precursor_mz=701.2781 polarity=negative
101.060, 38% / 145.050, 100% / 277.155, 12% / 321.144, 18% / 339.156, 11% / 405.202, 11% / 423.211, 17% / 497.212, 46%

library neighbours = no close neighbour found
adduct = [M+HCOO]-
formula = C30H44N2O14
fragments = 497.212 C23H33N2O10-; 321.144 C16H21N2O5-; 277.155 C15H21N2O3-; 145.050 C6H9O4-; 101.060 C5H9O2-
groups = ester; amide; pyrrolidine
smiles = O=C(OCOC(=O)C1CCCN1C(=O)CCCCC(=O)N1CCCC1C(=O)OCOC(=O)OC1CCOCC1)OC1CCOCC1
name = amyloid P-IN-1
instrument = Orbitrap ID-X
collision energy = NCE 20
